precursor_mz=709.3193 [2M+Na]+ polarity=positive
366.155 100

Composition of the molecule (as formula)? C17H21N5O3. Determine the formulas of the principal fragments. 366.155 C17H21N5NaO3+. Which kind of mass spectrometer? Bruker timsTOF Pro 2. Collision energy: 20 eV. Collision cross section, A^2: 266.2.
